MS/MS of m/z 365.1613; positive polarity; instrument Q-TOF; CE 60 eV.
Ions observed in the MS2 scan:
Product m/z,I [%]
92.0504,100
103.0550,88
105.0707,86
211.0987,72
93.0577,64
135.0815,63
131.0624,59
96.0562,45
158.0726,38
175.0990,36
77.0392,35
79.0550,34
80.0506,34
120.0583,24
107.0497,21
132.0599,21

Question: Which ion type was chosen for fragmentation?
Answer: [M+H]+
Question: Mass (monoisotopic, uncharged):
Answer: 364.1535
Question: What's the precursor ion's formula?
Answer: C20H21N4O3+
Question: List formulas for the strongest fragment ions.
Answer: 105.0707 C8H9+; 103.0550 C8H7+; 92.0504 C6H6N+
Question: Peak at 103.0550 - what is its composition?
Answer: C8H7+
Question: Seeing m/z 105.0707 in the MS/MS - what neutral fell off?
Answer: C12H12N4O3
Question: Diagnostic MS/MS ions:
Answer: 77.0392 = phenyl
Question: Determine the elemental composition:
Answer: C20H20N4O3
Question: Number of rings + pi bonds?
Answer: 13
Question: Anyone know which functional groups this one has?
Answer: amide, methoxy, benzene ring, pyridine, pyrazole
Question: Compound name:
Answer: 6-methoxy-N-{1-[(pyridin-4-yl)methyl]-1H-pyrazol-3-yl}-3,4-dihydro-2H-1-benzopyran-3-carboxamide
Question: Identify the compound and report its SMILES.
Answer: COc1ccc2c(c1)CC(C(=O)Nc1ccn(Cc3ccncc3)n1)CO2
